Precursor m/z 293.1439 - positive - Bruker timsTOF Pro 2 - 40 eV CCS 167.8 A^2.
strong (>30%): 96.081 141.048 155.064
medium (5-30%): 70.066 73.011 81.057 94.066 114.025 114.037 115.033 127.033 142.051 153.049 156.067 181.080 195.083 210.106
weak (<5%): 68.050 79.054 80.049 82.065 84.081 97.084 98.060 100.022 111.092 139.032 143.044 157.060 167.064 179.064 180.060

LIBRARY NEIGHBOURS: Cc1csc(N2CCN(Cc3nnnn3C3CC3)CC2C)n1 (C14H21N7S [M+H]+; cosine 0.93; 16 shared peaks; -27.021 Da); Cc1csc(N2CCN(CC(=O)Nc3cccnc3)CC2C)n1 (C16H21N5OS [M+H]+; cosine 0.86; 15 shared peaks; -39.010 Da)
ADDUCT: [M+H]+
FORMULA: C14H20N4OS
FRAGMENTS: 210.106 C10H16N3S+, 155.064 C7H11N2S+, 141.048 C6H9N2S+, 115.033 C4H7N2S+, 96.081 C6H10N+
GROUPS: tertiary amine; piperazine; thiazole
NAME: 2-methyl-4-[(5-methyl-1,2-oxazol-3-yl)methyl]-1-(4-methyl-1,3-thiazol-2-yl)piperazine
SMILES: c1(C)csc(N2CCN(Cc3cc(C)on3)CC2C)n1
